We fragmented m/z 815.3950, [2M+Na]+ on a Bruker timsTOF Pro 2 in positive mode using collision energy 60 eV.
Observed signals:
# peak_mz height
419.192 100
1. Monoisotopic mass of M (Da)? 396.2025
2. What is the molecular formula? C21H27F3N2O2
3. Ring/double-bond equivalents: 8
